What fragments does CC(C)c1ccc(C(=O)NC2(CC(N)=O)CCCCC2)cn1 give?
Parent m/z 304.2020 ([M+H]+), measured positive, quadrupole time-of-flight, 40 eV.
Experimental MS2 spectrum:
dominant, above 30% of base peak:
150.0792 165.1027 245.1656
intermediate, 5-30%:
120.0813 123.0811 148.0763 149.0723 150.0924
minor, below 5%:
81.0706 95.0864 191.0817 228.1385
Ion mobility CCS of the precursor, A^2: 180.0
